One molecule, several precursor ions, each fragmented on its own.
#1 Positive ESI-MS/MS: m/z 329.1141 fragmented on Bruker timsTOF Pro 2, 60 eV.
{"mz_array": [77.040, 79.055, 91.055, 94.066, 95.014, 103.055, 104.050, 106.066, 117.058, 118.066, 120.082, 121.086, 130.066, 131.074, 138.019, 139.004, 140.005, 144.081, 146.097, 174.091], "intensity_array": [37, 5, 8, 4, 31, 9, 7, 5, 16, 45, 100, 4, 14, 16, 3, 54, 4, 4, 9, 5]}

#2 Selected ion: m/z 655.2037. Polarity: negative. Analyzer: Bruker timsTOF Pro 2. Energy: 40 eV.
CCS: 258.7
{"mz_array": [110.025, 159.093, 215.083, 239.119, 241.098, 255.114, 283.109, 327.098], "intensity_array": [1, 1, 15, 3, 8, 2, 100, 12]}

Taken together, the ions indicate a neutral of 328.1068 from 329.1141 as [M+H]+; 328.1055 from 655.2037 as [2M-H]-.
Write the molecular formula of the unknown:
C17H16N2O5
Peak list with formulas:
from the [M+H]+ precursor, 139.004 C6H3O4+, 120.082 C8H10N+, 118.066 C8H8N+, 95.014 C5H3O2+, 77.040 C6H5+
Suggested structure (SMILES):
CC1CC(NC(=O)c2ccc(C(=O)O)o2)C(=O)N1c1ccccc1
Q: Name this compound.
5-[(5-methyl-2-oxo-1-phenylpyrrolidin-3-yl)carbamoyl]furan-2-carboxylic acid
